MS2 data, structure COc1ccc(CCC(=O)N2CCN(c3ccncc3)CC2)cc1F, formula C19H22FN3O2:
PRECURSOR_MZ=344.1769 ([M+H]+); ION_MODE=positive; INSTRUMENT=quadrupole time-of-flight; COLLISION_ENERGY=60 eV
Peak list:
79.043 (12%)
93.058 (30%)
94.066 (16%)
107.061 (77%)
119.061 (15%)
121.077 (62%)
139.056 (100%) [C8H8FO+]
162.103 (21%)
CCS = 171.0
